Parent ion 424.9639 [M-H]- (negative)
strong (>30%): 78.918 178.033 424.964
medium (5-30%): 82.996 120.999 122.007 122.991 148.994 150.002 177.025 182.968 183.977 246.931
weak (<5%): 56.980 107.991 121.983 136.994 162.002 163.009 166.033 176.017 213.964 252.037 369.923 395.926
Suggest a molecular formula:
C16H15BrN2O3S2
Fragment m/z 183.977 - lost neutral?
C9H7NO3S2
Structure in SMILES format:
CCc1cc(-c2csc(S(=O)(=O)Nc3ccc(C)cc3Br)c2)on1
Which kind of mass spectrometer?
Orbitrap ID-X
CE:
NCE 20/45/60 merged
